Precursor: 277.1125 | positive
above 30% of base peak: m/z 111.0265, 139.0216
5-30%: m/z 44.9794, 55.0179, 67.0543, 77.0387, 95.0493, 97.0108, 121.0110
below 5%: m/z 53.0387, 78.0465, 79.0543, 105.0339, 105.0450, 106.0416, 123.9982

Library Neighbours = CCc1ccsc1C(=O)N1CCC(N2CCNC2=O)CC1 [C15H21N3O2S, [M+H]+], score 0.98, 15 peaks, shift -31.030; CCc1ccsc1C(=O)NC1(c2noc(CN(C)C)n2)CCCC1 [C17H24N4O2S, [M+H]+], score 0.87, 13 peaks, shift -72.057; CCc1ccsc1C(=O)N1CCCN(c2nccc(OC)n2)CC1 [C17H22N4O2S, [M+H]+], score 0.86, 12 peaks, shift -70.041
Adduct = [M+H]+
Formula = C13H16N4OS
Smiles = CCc1ccsc1C(=O)Nc1nnc(C)n1C1CC1
Instrument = Orbitrap ID-X
Collision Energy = NCE 60%
